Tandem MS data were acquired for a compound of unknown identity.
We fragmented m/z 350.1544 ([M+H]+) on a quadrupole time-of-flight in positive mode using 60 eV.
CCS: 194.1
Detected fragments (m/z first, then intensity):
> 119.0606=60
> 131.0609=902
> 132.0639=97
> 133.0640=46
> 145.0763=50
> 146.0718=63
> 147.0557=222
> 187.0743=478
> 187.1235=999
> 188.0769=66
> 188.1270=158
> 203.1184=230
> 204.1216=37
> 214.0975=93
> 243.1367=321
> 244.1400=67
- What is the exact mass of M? 349.1460
- What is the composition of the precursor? C17H24N3O3S+
- Which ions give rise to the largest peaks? 214.0975 C12H12N3O+, 147.0557 C8H7N2O+, 146.0718 C8H8N3+, 145.0763 C9H9N2+, 131.0609 C8H7N2+, 119.0606 C7H7N2+
- MolecularFormula: C17H23N3O3S
- Tentative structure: CS(=O)(=O)CCCc1nc(-c2ccc(N3CCCCC3)cc2)no1
